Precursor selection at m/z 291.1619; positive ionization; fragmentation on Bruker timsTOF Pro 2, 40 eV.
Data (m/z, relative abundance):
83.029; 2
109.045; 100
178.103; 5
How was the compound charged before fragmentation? [M+H]+. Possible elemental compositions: C15H19FN4O (+1.2 ppm), C13H24FN2O2P (-4.5 ppm), C18H18N4 (+5.1 ppm), C9H21F3N4O3 (-6.7 ppm); 17 CHNOPSFCl formulas within 10 ppm. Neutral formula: C15H19FN4O. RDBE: 8. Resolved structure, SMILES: CN(C)c1noc(CN(Cc2ccccc2F)C2CC2)n1.
